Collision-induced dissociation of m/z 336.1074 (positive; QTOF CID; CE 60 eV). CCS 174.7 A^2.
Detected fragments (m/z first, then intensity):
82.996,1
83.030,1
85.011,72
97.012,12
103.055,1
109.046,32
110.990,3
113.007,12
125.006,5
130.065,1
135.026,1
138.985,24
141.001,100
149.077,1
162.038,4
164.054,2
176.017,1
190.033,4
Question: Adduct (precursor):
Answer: [M+H]+
Question: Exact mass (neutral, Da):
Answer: 335.0991
Question: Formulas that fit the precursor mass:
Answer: C7H14ClF4N9 (+1.3 ppm), C10H18N5O6P (+2.0 ppm), C17H18FNO3S (+2.9 ppm), C11H20F3NO5S (-3.9 ppm); 70 CHNOPSFCl formulas within 10 ppm
Question: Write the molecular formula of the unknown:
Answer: C17H18FNO3S
Question: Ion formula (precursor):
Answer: C17H19FNO3S+
Question: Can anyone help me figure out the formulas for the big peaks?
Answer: 162.038 C9H8NS+, 138.985 C6H3O2S+, 109.046 C7H6F+
Question: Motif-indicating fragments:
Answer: 109.046 = fluorobenzyl
Question: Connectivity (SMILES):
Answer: O=C(O)c1sccc1CN1CCC(O)(Cc2ccc(F)cc2)C1
